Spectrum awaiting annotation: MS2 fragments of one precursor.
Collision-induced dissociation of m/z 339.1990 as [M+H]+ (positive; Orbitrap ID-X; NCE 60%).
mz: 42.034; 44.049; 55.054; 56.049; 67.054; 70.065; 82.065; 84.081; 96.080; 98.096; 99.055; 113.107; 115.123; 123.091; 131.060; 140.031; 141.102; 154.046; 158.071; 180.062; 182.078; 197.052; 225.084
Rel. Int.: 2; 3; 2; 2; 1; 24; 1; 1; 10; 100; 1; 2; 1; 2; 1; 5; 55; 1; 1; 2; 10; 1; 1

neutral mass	338.1918
precursor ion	C17H25F2N4O+
fragments	141.102 C7H13N2O+, 98.096 C6H12N+, 70.065 C4H8N+
diagnostic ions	70.065 = pyrrolinium (proline/pyrrolidine immonium)
formula	C17H24F2N4O
rdbe	7
groups	tertiary amine; aniline nitrogen; urea; benzene ring; pyrrolidine; aryl fluoride
smiles	CN1CCCC1CNC(=O)NC1CCN(c2ccc(F)cc2F)C1
